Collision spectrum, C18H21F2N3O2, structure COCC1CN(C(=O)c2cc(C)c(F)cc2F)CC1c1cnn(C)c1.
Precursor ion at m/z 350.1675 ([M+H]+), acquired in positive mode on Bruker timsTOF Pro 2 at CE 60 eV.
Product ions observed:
155.0305 100
127.0357 89
101.0201 13
107.0296 10
77.0393 3
95.0610 2
